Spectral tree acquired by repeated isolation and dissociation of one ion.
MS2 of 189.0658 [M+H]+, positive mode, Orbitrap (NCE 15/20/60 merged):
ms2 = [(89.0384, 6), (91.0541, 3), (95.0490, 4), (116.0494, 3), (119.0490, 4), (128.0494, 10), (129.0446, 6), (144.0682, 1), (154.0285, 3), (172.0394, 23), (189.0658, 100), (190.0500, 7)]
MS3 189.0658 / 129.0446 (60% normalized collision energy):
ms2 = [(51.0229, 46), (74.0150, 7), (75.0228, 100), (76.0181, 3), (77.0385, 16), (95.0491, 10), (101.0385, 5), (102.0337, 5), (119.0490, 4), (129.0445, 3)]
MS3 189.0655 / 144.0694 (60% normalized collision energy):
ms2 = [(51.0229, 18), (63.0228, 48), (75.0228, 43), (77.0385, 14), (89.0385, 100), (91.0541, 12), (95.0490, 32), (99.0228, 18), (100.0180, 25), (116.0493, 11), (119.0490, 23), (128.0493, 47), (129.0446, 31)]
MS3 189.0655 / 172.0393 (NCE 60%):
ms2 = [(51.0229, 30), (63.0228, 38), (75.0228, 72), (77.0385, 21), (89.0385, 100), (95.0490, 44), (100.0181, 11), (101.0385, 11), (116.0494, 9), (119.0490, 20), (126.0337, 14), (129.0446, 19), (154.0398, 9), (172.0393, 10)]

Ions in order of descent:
C10H9N2O2+, minus C2H4O2 gives C8H5N2+
C10H9N2O2+, minus H3N gives C10H6NO2+
formula: C10H8N2O2
smiles: n1ccc2cc(C(=O)O)ccc2c1N
